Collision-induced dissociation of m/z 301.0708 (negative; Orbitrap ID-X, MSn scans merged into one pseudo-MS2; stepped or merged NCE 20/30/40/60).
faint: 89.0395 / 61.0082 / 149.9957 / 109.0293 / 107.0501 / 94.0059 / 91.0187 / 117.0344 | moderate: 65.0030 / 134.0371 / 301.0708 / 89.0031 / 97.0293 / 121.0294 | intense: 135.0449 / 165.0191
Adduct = [M-H]-
Candidate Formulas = C17H15FO2S (+1.3 ppm), C16H14O6 (-3.2 ppm), C12H10F4N4O (-3.3 ppm), C12H11ClN8 (-4.8 ppm); 28 CHNOPSFCl formulas within 5 ppm
Formula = C16H14O6
Fragments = 165.0191 C8H5O4-, 135.0449 C8H7O2-, 134.0371 C8H6O2-
Class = Phenylpropanoids and polyketides > Flavonoids > O-methylated flavonoids
Np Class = Shikimates and Phenylpropanoids > Flavonoids
Name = Blumeatin
Smiles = COc1cc(O)c2c(c1)OC(c1cc(O)cc(O)c1)CC2=O
Reported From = Vitex agnus-castus, Dodonaea viscosa
